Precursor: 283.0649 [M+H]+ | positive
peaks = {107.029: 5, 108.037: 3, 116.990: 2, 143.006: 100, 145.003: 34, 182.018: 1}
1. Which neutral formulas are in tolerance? C13H12ClFN2O2 (+1.7 ppm), C11H17ClFO3P (-4.1 ppm), C9H10F4N4S (+4.9 ppm), C13H15ClN2OS (-6.2 ppm), C8H14F4O4S (+9.7 ppm); 46 CHNOPSFCl formulas within 10 ppm
2. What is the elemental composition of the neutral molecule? C13H12ClFN2O2
3. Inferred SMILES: Cc1cc(C(=O)N(C)Cc2c(F)cccc2Cl)no1
4. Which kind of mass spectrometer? Bruker timsTOF Pro 2
5. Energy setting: 40 eV
6. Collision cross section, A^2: 154.7
